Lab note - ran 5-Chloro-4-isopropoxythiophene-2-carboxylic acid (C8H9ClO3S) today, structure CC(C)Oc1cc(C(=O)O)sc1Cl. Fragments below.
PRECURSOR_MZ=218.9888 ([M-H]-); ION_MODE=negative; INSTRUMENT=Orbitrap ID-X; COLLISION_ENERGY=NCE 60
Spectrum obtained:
+++ (> 30 %): 68.9799; 131.9436 | ++ (5–30 %): 56.9801; 95.9672; 132.9519
